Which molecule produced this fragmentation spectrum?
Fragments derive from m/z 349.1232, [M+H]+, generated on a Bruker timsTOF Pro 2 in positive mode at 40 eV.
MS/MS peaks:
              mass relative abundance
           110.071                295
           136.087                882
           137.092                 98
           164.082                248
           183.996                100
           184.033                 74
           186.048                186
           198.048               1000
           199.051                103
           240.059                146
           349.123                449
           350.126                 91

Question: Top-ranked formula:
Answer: C17H18ClFN4O
Question: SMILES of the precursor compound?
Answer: n1c(C)nc2n1CC(C(=O)N1CCCc3c(Cl)ccc(F)c31)CC2
